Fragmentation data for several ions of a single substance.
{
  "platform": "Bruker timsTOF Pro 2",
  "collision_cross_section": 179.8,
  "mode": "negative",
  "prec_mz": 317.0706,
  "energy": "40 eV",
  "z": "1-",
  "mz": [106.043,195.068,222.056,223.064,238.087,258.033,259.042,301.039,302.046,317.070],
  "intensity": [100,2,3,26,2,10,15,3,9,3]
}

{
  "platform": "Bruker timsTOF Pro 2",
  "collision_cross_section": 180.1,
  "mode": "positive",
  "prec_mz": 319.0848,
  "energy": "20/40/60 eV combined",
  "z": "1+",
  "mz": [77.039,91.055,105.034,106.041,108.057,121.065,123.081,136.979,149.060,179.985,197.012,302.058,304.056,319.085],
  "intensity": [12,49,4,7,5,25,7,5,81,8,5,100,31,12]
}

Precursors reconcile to 318.0779 from 317.0706 as [M-H]-; 318.0775 from 319.0848 as [M+H]+.
Question: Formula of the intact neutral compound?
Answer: C16H15ClN2O3
Question: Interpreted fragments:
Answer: from the [M+H]+ precursor, 302.058 C16H13ClNO3+; 149.060 C9H9O2+; 121.065 C8H9O+; 91.055 C7H7+; 77.039 C6H5+
Question: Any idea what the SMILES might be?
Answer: COc1cc(C(=O)Nc2ccc(Cl)c(C(N)=O)c2)ccc1C
Question: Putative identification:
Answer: N-(3-carbamoyl-4-chlorophenyl)-3-methoxy-4-methylbenzamide
